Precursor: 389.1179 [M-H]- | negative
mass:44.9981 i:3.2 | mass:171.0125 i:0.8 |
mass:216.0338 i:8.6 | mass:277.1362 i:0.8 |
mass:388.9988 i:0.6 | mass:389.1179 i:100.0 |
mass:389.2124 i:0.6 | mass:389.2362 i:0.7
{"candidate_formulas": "C19H22N2O5S (+0.6 ppm), C12H17ClF2N10O (+2.1 ppm), C9H24Cl2N10OS (+5.0 ppm); 73 CHNOPSFCl formulas within 5 ppm", "formula": "C19H22N2O5S", "smiles": "COc1ccc(OC)c(S(=O)(=O)NCC2CC(=O)N(c3ccccc3)C2)c1", "instrument": "Orbitrap ID-X", "collision_energy": "NCE 20%"}
